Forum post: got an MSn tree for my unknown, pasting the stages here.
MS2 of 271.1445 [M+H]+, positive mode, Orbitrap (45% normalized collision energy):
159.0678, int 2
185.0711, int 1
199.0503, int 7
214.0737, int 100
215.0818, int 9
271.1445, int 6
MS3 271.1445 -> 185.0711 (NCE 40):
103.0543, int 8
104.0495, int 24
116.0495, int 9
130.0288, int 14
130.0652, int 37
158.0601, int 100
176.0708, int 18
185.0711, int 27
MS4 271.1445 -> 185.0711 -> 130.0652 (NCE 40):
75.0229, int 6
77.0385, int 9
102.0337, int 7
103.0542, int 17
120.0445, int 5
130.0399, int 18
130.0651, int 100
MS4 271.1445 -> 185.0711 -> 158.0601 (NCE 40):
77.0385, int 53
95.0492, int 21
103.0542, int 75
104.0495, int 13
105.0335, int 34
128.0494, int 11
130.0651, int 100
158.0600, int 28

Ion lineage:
C16H19N2O2+ -(C5H10O)-> C11H9N2O+ -(C2HNO)-> C9H8N+
C16H19N2O2+ -(C5H10O)-> C11H9N2O+ -(CHN)-> C10H8NO+
formula: C16H18N2O2
name: Quinolactacin A
smiles: c1ccc2c(=O)c3c(n(C)c2c1)C(C(C)CC)NC3=O
main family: Trichocomaceae
